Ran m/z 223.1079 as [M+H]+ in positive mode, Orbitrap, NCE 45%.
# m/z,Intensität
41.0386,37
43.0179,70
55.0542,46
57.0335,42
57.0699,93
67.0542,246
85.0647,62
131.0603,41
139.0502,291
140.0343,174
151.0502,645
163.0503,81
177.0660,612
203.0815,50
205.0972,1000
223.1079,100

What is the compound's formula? C11H14N2O3. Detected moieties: carboxylic acid, alcohol, pyridine, pyrrolidine. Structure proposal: O=C(O)c1ccnc(N2CCCC2CO)c1.
